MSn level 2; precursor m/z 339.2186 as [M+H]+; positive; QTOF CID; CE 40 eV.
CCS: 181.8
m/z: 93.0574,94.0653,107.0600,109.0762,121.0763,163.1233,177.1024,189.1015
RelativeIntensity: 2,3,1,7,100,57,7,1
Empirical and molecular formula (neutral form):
C20H26N4O
Predicted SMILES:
CC(C)N(C)c1ccc(CNc2cccc(NC(=O)C3CC3)c2)cn1
